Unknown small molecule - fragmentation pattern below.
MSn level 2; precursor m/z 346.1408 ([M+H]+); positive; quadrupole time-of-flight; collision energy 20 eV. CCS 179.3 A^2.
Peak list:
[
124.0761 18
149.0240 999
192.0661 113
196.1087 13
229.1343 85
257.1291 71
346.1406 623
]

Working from [M+H]+: M = 346.1408 - 1.0073 = 345.1335 Da.
Accurate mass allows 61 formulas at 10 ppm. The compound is C17H19N3O5 (+3.1 ppm, 10 rings plus double bonds).
My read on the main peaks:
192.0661 C10H10NO3+, loss of C7H10N2O2
149.0240 C8H5O3+, loss of C9H15N3O2
Which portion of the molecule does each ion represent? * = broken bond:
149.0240 *C(=O)c1cccc2c1OCO2
The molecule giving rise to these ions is CC(C)c1nnc(C2CN(C(=O)c3cccc4c3OCO4)CCO2)o1 (C17H19N3O5).
